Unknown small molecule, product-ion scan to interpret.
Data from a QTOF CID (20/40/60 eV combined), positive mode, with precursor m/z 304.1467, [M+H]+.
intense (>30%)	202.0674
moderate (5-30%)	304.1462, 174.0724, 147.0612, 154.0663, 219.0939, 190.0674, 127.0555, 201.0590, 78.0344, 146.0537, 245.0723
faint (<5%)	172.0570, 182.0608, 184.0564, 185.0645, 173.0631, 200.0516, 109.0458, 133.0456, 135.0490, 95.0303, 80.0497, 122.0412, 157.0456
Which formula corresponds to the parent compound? C16H18FN3O2
Write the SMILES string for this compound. CC(C)NC(=O)NCc1cccnc1Oc1cccc(F)c1
